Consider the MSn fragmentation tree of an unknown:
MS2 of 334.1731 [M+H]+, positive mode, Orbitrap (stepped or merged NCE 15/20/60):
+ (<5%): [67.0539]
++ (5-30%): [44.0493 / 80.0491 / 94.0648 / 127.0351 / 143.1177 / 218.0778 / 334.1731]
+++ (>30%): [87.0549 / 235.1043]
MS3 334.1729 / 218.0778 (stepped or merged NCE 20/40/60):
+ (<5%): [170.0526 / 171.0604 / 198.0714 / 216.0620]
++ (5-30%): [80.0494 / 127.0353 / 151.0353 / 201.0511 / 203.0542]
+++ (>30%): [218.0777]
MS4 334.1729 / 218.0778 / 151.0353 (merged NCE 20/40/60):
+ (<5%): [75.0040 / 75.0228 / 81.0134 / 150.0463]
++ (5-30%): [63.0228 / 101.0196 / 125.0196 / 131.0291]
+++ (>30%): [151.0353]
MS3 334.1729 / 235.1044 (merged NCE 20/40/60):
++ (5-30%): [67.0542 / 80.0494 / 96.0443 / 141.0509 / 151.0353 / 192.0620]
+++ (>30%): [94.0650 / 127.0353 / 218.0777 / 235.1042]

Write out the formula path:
C18H22F2N3O+, minus C5H12N2O gives C13H10F2N+, minus C4H5N gives C9H5F2+
C18H22F2N3O+, minus C5H9NO gives C13H13F2N2+
- Identify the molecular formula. C18H21F2N3O
- Report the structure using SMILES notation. c1ccc2n1CCN(C(=O)NC(C)(C)C)C2c1ccc(F)c(F)c1
